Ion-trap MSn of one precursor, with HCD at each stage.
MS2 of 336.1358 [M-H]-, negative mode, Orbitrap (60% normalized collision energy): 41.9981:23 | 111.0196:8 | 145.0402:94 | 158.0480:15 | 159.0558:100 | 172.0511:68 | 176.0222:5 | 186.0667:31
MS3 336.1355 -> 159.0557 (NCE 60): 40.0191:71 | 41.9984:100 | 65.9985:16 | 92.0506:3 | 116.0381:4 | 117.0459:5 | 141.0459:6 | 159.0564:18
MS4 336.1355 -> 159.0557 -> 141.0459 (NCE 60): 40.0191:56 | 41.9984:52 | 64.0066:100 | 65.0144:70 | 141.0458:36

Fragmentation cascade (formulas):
C19H18N3O3- -(C10H11NO2)-> C9H7N2O- -(H2O)-> C9H5N2-
FORMULA	C19H19N3O3
NAME	3-(methoxymethyl)-N-methyl-N-[(4-oxo-3,4-dihydroquinazolin-2-yl)methyl]benzamide
SMILES	c1ccc2c(=O)nc(CN(C)C(=O)c3cccc(COC)c3)[nH]c2c1
